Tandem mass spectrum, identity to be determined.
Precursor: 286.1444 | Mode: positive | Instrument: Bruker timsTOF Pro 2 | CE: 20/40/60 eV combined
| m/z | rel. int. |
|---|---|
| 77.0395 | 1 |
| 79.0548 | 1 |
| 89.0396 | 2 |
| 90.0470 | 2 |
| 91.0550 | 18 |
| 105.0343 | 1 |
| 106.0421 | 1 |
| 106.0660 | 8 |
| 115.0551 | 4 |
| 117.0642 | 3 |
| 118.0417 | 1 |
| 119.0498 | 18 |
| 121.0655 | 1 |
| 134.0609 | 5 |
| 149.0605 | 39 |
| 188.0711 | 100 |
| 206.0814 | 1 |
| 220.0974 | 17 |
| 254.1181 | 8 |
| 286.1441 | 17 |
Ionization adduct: [M+H]+. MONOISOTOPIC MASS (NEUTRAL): 285.1365. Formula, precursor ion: C17H20NO3+. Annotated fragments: 188.0711 C11H10NO2+, 149.0605 C9H9O2+, 119.0498 C8H7O+. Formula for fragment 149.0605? C9H9O2+. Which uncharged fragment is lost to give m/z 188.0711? C6H10O. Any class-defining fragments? 91.0550 = benzyl/tropylium. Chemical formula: C17H19NO3. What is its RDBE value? 9. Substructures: ester, amide, methoxy, benzene ring. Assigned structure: C1=CC2CC1C(C(=O)NCc1cccc(C(=O)OC)c1)C2.
